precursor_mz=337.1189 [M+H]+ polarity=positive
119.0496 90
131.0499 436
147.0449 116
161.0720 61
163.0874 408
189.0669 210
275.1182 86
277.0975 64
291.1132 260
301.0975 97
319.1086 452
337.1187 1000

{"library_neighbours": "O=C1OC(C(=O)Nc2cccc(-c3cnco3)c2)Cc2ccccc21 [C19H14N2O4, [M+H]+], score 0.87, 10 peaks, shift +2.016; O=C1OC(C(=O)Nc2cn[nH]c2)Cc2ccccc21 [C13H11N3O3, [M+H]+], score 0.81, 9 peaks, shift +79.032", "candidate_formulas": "C19H16N2O4 (+1.8 ppm), C13H25N2O2PS2 (+6.3 ppm), C9H17ClF4N6O (+8.3 ppm), C16H26ClFS2 (-9.6 ppm); 79 CHNOPSFCl formulas within 10 ppm", "formula": "C19H16N2O4", "precursor_ion": "C19H17N2O4+", "fragments": "319.1086 C19H15N2O3+; 291.1132 C18H15N2O2+; 189.0669 C10H9N2O2+; 163.0874 C9H11N2O+; 131.0499 C9H7O+", "smiles": "O=C1CCc2cc(NC(=O)C3Cc4ccccc4C(=O)O3)ccc2N1", "instrument": "Bruker timsTOF Pro 2", "collision_energy": "20 eV", "ccs": "191.5"}
